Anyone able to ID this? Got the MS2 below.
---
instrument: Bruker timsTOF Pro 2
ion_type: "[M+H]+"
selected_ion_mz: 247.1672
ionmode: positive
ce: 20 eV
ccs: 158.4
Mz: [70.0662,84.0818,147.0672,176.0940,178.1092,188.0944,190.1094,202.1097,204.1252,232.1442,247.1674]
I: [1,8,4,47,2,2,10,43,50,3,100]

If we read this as [M+H]+, the neutral should be 247.1672 - 1.0073 = 246.1599 Da.
A 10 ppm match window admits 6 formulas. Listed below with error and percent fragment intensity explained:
C14H21F3 +1.6 ppm, 2%
C12H18N6 +2.6 ppm, 95%
C11H23ClN4 -4.9 ppm, 0%
C16H22O2 -8.4 ppm, 0%
The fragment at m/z 204.1252 argues against C14H21F3, since only C12H18N6 gives a fit, namely C10H14N5+.
Of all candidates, C12H18N6 explains the product ions best (+2.6 ppm, RDBE 7).
Identify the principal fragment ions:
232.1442 C11H16N6+, loss of a methyl radical (CH3)
204.1252 C10H14N5+, loss of C2H5N
202.1097 C10H12N5+, loss of dimethylamine or ethylamine (C2H7N)
190.1094 C9H12N5+, loss of C3H7N
176.0940 C8H10N5+, loss of C4H9N
147.0672 C7H7N4+, loss of C5H12N2
84.0818 C5H10N+, loss of C7H9N5
Suggested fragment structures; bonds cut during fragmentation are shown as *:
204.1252 *C1CN(c2nc(C)nc3c2cnn3C)C1
202.1097 *C1CN(c2nc(C)nc3c2cnn3C)C1
190.1094 *CN(C*)c1nc(C)nc2c1cnn2C
147.0672 *c1nc(C)nc2c1cnn2C
Assigned: 1-{1,6-dimethyl-1H-pyrazolo[3,4-d]pyrimidin-4-yl}-N,N-dimethylazetidin-3-amine / C12H18N6 / Cc1nc(N2CC(N(C)C)C2)c2cnn(C)c2n1
